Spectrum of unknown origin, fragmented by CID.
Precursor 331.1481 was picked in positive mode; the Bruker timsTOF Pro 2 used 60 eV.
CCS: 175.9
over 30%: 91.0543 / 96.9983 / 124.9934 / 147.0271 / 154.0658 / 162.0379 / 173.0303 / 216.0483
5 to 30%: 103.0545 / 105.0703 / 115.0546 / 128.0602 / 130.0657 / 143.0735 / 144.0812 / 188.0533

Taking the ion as [M+H]+, the neutral mass is 331.1481 - 1.0073 = 330.1408 Da.
10 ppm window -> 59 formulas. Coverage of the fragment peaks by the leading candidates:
C18H22N2O2S +1.9 ppm, 96%
C8H20F2N8O2S +3.1 ppm, 84%
C13H23ClN6S +4.5 ppm, 79%
C15H20F2N2O4 +5.2 ppm, 89%
C11H19FN8OS +6.6 ppm, 94%
The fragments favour C18H22N2O2S (+1.9 ppm; RDBE 9).
So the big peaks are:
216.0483 C12H10NOS+, loss of C6H13NO
124.9934 C5H3NOS+, loss of C13H20NO
105.0703 C8H9+, loss of C10H14N2O2S
96.9983 C4H3NS+, loss of C14H20NO2
91.0543 C7H7+, loss of C11H16N2O2S; benzyl/tropylium
Cleavage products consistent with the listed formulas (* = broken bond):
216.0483 *C(=O)c1csc(CCc2ccccc2)n1
124.9934 *Cc1nc(C(*)=O)cs1
105.0703 *CCc1ccccc1
96.9983 *Cc1nc(*)cs1
Compound: 2,5-dimethyl-4-[2-(2-phenylethyl)-1,3-thiazole-4-carbonyl]morpholine. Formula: C18H22N2O2S. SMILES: CC1CN(C(=O)c2csc(CCc3ccccc3)n2)C(C)CO1.
